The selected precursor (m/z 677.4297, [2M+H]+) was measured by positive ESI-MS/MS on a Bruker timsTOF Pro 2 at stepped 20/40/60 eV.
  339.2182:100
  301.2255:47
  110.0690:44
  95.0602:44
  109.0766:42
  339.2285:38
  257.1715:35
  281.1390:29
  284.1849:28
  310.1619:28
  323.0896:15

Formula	C20H26N4O
Fragments	339.2182 C20H27N4O+, 281.1390 C16H17N4O+, 95.0602 C5H7N2+
Smiles	Cn1cc(C(NC(=O)CCc2c[nH]c3ccccc23)C(C)(C)C)cn1
